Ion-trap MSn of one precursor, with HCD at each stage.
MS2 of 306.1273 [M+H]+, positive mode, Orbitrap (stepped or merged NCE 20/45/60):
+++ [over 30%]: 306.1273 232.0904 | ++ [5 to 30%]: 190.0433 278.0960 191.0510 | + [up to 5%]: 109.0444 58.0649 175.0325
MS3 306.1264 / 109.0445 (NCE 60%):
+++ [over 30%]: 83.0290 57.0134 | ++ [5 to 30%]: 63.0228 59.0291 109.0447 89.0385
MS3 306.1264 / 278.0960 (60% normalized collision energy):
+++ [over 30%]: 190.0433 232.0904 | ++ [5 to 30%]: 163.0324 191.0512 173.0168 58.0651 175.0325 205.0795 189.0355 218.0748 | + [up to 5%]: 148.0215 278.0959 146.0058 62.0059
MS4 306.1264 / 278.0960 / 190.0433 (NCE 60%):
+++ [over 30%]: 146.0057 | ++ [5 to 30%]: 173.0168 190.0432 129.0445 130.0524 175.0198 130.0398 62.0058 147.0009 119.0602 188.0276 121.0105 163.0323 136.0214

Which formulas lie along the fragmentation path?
C15H20N3O2S+, minus C2H4 gives C13H16N3O2S+, minus C4H8O2 gives C9H8N3S+
Candidate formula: C15H19N3O2S. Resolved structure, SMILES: c1nc(NCCC)c2c3c(sc2n1)CCC3C(=O)OCC.
